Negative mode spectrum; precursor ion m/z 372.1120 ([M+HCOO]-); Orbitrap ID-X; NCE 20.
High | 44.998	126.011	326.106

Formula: C18H18ClN3O
Smiles: Cc1cc2cc(CNC(=O)Nc3ccc(Cl)cc3)ccc2n1C
